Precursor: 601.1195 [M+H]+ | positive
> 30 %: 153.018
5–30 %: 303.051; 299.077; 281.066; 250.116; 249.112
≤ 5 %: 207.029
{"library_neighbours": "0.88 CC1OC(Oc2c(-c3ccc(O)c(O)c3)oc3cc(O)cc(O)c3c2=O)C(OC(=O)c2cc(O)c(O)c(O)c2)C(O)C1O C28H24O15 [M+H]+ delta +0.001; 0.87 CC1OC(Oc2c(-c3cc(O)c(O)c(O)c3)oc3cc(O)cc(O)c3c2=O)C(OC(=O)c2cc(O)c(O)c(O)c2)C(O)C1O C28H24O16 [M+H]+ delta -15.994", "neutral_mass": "600.1115", "candidate_formulas": "C27H21F4N6O2PS (+0.3 ppm), C28H24O15 (+1.2 ppm), C18H27F2N8O7PS2 (-4.6 ppm), C21H30ClF4O11P (-4.7 ppm); 524 CHNOPSFCl formulas within 5 ppm", "formula": "C28H24O15", "precursor_ion": "C28H25O15+", "class": "Flavonoid glycosides", "smiles": "CC1OC(Oc2c(-c3ccc(O)c(O)c3)oc3cc(O)cc(O)c3c2=O)C(O)C(OC(=O)c2cc(O)c(O)c(O)c2)C1O", "name": "3''-Galloylquercitrin", "instrument": "Orbitrap ID-X", "collision_energy": "20% (normalized)"}
